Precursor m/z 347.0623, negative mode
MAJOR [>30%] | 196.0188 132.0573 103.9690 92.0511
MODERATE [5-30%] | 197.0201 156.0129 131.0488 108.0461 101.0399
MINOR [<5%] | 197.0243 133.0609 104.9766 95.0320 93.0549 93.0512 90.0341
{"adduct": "[M-H]-", "candidate_formulas": "C15H19ClFO4P (+0.6 ppm), C15H13FN4O3S (+1.0 ppm), C11H12N10S2 (+2.3 ppm), C15H16ClF3N2S (+6.0 ppm), C15H8N8O3 (-6.8 ppm); 115 CHNOPSFCl formulas within 10 ppm", "formula": "C15H13FN4O3S", "rdbe": "11", "smiles": "Cc1ccc(S(=O)(=O)Nc2nnc(-c3cc(F)ccc3C)o2)cn1", "instrument": "Bruker timsTOF Pro 2", "collision_energy": "60 eV", "ccs": "179.7"}
